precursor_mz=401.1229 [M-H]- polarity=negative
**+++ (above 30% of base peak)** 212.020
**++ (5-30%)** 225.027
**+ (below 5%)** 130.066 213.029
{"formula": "C20H17F3N4O2", "fragments": "213.029 C9H4F3N2O-; 212.020 C9H3F3N2O-", "smiles": "NC(=O)C1(c2ccccc2)CCN(Cc2nc(-c3cc(F)c(F)c(F)c3)no2)C1", "instrument": "Bruker timsTOF Pro 2", "collision_energy": "40 eV", "ccs": "192.7"}
